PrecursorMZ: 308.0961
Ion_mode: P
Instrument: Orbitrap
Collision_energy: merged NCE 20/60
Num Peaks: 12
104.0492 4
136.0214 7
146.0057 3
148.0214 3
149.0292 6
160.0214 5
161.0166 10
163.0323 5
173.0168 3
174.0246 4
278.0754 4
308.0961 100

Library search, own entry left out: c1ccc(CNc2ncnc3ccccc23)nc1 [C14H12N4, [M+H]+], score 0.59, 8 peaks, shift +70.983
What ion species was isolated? [M+H]+
Give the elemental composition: C16H13N5S
Fragment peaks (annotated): 136.0214 C7H6NS+
Write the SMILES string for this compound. c1(-c2c(Nc3ccccc3)n[nH]c2N)nc2ccccc2s1
